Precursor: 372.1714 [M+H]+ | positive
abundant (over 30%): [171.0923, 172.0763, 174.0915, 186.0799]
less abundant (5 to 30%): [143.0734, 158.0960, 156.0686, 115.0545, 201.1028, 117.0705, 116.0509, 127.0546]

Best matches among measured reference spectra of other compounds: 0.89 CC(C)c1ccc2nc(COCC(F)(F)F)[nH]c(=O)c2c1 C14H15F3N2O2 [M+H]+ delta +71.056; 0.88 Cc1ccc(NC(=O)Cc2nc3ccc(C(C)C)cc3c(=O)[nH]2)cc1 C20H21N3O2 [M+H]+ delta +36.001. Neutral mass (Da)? 371.1634. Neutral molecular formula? C23H21N3O2. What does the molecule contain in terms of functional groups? amide, benzene ring, pyrimidine. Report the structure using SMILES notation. CC(C)c1ccc2nc(CC(=O)Nc3cccc4ccccc34)[nH]c(=O)c2c1. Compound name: N-(naphthalen-1-yl)-2-[4-oxo-6-(propan-2-yl)-3,4-dihydroquinazolin-2-yl]acetamide. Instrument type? Bruker timsTOF Pro 2. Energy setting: 60 eV. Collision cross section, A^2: 197.9.
